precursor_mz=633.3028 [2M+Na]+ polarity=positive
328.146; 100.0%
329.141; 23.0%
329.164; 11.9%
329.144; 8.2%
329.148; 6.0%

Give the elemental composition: C16H23N3OS. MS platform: Bruker timsTOF Pro 2. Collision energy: 20 eV. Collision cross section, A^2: 251.8.
